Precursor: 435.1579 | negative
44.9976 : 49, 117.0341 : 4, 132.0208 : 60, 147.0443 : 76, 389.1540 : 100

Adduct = [M+HCOO]-
Neutral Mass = 390.1613
Formula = C20H26N2O4S
Fragments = 389.1540 C20H25N2O4S-, 147.0443 C9H7O2-, 132.0208 C8H4O2-, 117.0341 C8H5O-
Neutral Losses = CH2O2 (formic acid from the adduct) to 389.1540
Groups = amide; methoxy; tertiary amine; thioether; benzene ring; morpholine; furan
Smiles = COc1cccc2cc(C(=O)NCC3(N4CCOCC4)CCSCC3)oc12
Instrument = Orbitrap ID-X
Collision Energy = NCE 15/20/60 merged
